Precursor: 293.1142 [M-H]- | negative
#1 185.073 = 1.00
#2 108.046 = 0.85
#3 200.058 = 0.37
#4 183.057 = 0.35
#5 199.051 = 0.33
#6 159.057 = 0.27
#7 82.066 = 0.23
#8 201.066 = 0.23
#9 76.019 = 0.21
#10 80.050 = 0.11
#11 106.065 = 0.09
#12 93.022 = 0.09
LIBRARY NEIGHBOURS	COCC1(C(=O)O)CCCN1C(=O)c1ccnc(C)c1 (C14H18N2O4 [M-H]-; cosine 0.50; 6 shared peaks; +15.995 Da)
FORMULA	C14H18N2O5
SMILES	COCC1(C(=O)O)CCCN1C(=O)c1ccc(OC)nc1
INSTRUMENT	Bruker timsTOF Pro 2
COLLISION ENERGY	40 eV
CCS	167.7
